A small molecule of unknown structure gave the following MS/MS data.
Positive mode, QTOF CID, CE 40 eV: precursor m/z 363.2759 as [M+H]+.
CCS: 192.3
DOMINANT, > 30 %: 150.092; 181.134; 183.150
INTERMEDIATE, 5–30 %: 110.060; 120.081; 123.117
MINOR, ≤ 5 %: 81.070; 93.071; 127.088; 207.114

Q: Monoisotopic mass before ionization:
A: 362.2682
Q: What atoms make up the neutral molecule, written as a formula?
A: C20H34N4O2
Q: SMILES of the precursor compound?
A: COc1c(C)cnc(CN(C)C(=O)NC2CC(C)(C)NC(C)(C)C2)c1C
